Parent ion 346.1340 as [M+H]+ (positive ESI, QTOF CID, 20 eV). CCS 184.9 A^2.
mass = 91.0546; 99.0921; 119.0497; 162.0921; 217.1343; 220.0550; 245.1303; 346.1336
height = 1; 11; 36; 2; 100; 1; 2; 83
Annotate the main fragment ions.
217.1343 C13H17N2O+; 119.0497 C8H7O+; 99.0921 C5H11N2+
Anyone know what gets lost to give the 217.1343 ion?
C3H3N3OS
What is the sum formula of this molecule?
C16H19N5O2S
Substructures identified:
amide, tertiary amine, benzene ring, piperazine
Elucidated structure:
Cc1ccc(C(=O)N2CCN(CC(=O)Nc3nncs3)CC2)cc1
